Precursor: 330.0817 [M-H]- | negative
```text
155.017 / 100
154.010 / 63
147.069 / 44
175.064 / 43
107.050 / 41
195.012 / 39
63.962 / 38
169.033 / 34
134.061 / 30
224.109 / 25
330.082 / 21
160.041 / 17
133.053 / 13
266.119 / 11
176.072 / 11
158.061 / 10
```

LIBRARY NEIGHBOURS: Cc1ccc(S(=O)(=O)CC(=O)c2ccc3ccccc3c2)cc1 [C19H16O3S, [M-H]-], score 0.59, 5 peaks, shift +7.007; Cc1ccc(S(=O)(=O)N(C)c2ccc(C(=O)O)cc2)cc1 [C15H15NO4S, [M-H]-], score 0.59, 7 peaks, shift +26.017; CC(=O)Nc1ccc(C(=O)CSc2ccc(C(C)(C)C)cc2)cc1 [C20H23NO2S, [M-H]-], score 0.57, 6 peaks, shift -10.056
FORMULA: C17H17NO4S
FRAGMENTS: 175.064 C10H9NO2-; 155.017 C7H7O2S-; 154.010 C7H6O2S-; 147.069 C9H9NO-; 107.050 C7H7O-
SMILES: CC(=O)Nc1ccc(C(=O)CS(=O)(=O)c2ccc(C)cc2)cc1
INSTRUMENT: Orbitrap ID-X
COLLISION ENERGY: NCE 45
